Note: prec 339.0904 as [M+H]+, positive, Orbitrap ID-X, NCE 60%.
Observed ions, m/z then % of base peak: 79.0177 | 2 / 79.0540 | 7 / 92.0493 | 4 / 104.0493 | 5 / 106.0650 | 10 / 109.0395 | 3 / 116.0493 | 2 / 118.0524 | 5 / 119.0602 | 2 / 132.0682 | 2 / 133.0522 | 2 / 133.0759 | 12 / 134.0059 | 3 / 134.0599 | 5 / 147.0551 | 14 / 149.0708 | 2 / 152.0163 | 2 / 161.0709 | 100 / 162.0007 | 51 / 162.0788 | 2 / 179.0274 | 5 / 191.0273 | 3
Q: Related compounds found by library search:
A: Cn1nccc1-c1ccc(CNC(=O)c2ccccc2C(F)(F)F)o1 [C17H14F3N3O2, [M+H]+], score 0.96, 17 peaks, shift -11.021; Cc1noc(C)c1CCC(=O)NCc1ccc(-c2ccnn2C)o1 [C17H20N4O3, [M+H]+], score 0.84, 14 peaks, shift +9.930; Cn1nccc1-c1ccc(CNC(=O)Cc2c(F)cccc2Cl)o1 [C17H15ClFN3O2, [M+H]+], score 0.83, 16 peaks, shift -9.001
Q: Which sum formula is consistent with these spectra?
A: C17H14N4O2S
Q: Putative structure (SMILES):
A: Cn1nccc1-c1ccc(CNC(=O)c2ccc3ncsc3c2)o1
